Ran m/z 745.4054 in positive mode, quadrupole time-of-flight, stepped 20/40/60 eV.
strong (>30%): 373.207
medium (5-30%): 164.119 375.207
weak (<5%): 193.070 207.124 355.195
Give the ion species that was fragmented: [2M+H]+. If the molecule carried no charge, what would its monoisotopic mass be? 372.1984. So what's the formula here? C20H28N4OS. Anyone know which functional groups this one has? amide, thiophene. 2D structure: n1nc2n(c1CCNC(=O)c1cc3c(s1)CCCCCC3)CCCCC2.
